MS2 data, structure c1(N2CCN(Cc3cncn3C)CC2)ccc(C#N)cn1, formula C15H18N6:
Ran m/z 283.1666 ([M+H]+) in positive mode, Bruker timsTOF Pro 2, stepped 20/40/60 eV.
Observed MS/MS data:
BIG PEAKS (over 30%): 95.061 [C5H7N2+]. MID-SIZE PEAKS (5 to 30%): 83.061 [C4H7N2+], 103.029 [C6H3N2+], 146.072 [C8H8N3+], 172.088 [C10H10N3+]. SMALL PEAKS (up to 5%): 201.114 [C11H13N4+], 283.168 [C15H19N6+].
CCS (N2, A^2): 178.3
